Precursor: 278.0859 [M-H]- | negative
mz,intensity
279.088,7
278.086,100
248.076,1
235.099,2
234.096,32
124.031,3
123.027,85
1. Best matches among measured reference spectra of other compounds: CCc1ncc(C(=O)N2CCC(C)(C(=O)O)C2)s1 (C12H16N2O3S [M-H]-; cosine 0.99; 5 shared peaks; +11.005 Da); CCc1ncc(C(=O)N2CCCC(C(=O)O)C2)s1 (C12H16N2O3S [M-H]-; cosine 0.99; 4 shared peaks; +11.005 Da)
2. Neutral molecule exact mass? 279.0929
3. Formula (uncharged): C14H17NO3S
4. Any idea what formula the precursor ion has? C14H16NO3S-
5. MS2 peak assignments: 234.096 C13H16NOS-, 123.027 C7H7S-
6. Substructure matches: carboxylic acid, amide, pyrrolidine, thiophene
7. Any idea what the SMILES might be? CC1(C(=O)O)CCN(C(=O)c2sccc2C2CC2)C1
8. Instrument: Bruker timsTOF Pro 2
9. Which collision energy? 20 eV
10. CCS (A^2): 166.1
